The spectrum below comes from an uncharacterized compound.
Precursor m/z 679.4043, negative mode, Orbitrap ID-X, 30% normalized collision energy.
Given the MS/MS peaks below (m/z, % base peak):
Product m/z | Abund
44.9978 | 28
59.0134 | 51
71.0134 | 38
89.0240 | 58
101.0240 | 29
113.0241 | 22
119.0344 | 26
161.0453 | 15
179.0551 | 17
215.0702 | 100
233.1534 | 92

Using [M+HCOO]-, the arithmetic 679.4043 - 44.9982 gives 634.4061 Da for M.
With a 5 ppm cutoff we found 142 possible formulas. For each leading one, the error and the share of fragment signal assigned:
C40H58O4S +0.8 ppm, 100%
C33H50N10O3 -1.0 ppm, 100%
C36H58O9 -3.1 ppm, 100%
Rather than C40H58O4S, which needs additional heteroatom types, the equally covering C36H58O9 is selected (-3.1 ppm, RDBE 8).
Proposed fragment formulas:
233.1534 C15H21O2-, loss of C22H38O9
101.0240 C4H5O3-, loss of C33H54O8
89.0240 C3H5O3-, loss of C34H54O8
71.0134 C3H3O2-, loss of C34H56O9
59.0134 C2H3O2-, loss of C35H56O9; acetate or sugar cross-ring ion
Fragmentation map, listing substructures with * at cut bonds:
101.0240 *C(O)C(O)C(*)CO
71.0134 *C(O)C(*)CO
Natural-product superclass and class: Terpenoids; Triterpenoids; Cucurbitane triterpenoids
On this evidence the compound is Momordicoside L (C36H58O9), SMILES CC(CC=CC(C)(C)O)C1CCC2(C)C3C(OC4OC(CO)C(O)C(O)C4O)C=C4C(CCC(O)C4(C)C)C3(C=O)CCC12C.
